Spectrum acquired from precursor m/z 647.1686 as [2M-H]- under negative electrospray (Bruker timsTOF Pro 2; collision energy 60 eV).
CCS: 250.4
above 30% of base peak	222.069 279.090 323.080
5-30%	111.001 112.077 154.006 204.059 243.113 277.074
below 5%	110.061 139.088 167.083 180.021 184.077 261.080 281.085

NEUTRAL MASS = 324.0877
FORMULA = C15H17ClN2O4
RDBE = 8
SMILES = CNC(=O)C1CCC(C(=O)O)N(C(=O)c2ccc(Cl)cc2)C1
